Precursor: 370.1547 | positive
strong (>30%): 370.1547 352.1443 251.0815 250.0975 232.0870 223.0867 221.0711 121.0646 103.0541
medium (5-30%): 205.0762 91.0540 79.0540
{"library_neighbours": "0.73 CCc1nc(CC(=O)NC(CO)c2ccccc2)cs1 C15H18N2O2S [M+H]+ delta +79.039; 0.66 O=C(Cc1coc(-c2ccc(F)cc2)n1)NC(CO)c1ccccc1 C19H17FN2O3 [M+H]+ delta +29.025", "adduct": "[M+H]+", "neutral_mass": "369.1477", "formula": "C23H19N3O2", "precursor_ion": "C23H20N3O2+", "fragments": "251.0815 C15H11N2O2+, 250.0975 C15H12N3O+, 232.0870 C15H10N3+, 221.0711 C14H9N2O+, 121.0646 C8H9O+", "smiles": "c1ccc(C2COC(c3cccc(C4=NC(c5ccccc5)CO4)n3)=N2)cc1", "instrument": "Orbitrap ID-X", "collision_energy": "30% (normalized)"}
